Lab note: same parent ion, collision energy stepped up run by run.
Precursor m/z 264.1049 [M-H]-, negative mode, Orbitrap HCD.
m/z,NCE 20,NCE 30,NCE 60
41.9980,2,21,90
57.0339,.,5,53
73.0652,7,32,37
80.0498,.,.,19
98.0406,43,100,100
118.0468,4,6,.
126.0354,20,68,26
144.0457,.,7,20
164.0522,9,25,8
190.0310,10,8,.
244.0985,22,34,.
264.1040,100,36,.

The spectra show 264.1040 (C11H16F2NO4-) as the strongest signal at low energy, with 98.0406 (C5H5FN-) taking its place at high energy.
fragments: 244.0985 C11H15FNO4-, 98.0406 C5H5FN-, 57.0339 C3H5O-, 41.9980 CNO-
formula: C11H17F2NO4
smiles: CC(C)(C)OC(=O)N1CC(F)(F)CC1(C)C(=O)O
